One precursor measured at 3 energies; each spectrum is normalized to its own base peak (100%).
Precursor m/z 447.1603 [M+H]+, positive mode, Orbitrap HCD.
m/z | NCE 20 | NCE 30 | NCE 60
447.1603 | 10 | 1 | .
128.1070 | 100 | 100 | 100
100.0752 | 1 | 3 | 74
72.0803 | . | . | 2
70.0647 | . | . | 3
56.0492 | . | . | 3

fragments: 128.1070 C7H14NO+, 100.0752 C5H10NO+
formula: C22H24ClFN4O3
smiles: COc1cc2ncnc(Nc3ccc(F)c(Cl)c3)c2cc1OCCCN1CCOCC1
name: Gefitinib
